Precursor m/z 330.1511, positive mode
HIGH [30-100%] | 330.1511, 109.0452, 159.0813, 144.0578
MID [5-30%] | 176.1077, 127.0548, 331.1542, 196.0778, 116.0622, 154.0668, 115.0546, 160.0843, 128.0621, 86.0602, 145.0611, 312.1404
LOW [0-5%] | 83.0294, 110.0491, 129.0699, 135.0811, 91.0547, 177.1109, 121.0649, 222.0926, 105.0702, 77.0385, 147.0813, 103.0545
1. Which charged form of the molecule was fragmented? [M+H]+
2. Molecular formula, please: C19H20FNO3
3. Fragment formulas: 196.0778 C10H11FNO2+; 154.0668 C8H9FNO+; 127.0548 C10H7+; 116.0622 C9H8+; 109.0452 C7H6F+
4. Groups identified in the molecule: amide; alcohol; methoxy; benzene ring; pyrrolidine; aryl fluoride
5. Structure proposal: COc1cccc(C2CC(O)CN2C(=O)Cc2ccccc2F)c1
6. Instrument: Bruker timsTOF Pro 2
7. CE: 20/40/60 eV combined
8. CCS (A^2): 175.0
